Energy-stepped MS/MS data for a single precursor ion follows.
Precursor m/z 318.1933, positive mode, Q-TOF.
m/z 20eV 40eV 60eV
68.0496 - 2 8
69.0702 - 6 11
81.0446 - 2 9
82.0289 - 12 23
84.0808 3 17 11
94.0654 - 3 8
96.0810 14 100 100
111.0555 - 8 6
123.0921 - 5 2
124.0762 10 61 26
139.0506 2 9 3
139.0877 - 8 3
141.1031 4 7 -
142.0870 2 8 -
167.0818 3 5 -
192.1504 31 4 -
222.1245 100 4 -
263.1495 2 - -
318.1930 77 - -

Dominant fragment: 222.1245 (C11H16N3O2+) at low energy, 96.0810 (C6H10N+) at high energy.
{"adduct": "[M+H]+", "fragments": "222.1245 C11H16N3O2+, 192.1504 C11H18N3+, 124.0762 C7H10NO+, 96.0810 C6H10N+, 84.0808 C5H10N+, 82.0289 C4H4NO+, 69.0702 C5H9+", "formula": "C16H23N5O2", "smiles": "Cc1cc(NC(=O)CN2CCCC2Cn2nc(C)cc2C)on1"}
